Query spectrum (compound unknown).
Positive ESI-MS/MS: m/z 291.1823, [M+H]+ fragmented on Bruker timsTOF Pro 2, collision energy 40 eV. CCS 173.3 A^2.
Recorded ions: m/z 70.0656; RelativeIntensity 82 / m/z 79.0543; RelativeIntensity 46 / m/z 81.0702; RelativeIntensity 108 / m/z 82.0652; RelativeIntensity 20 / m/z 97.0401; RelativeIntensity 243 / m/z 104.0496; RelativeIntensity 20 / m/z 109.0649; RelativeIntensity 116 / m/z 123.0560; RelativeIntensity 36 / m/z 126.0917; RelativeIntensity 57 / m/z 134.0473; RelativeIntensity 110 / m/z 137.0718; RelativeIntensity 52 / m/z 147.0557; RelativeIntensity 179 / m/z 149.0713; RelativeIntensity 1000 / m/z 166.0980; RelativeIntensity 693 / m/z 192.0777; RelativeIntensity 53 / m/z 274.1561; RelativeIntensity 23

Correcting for [M+H]+, the parent compound comes out at 291.1823 - 1.0073 = 290.1750 Da.
Mass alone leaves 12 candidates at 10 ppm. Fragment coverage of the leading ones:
C15H22N4O2 +2.6 ppm, 100%
C13H27N2O3P -3.1 ppm, 51%
C10H23ClN8 +5.5 ppm, 85%
C8H19FN10O +7.9 ppm, 58%
C10H20F2N8 -9.9 ppm, 73%
Preferred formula C15H22N4O2 -- +2.6 ppm, RDBE 7, strongest fragment support.
Main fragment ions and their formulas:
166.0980 C8H12N3O+, loss of C7H11NO
149.0713 C8H9N2O+, loss of C7H14N2O
147.0557 C8H7N2O+, loss of C7H16N2O
134.0473 C7H6N2O+, loss of C8H17N2O
126.0917 C7H12NO+, loss of C8H11N3O
109.0649 C7H9O+, loss of C8H14N4O
97.0401 C4H5N2O+, loss of C11H18N2O
81.0702 C6H9+, loss of C9H14N4O2
70.0656 C4H8N+, loss of C11H15N3O2; pyrrolinium (proline/pyrrolidine immonium)
The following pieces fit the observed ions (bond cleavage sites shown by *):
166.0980 *N1CCCC1c1ccc(O)nn1
149.0713 *CCCC(*)c1ccc(O)nn1
147.0557 *CCCC(*)c1ccc(O)nn1
134.0473 *CCC(*)c1ccc(O)nn1
ID: NC1CCCC1CC(=O)N1CCCC1c1ccc(O)nn1  FORMULA: C15H22N4O2
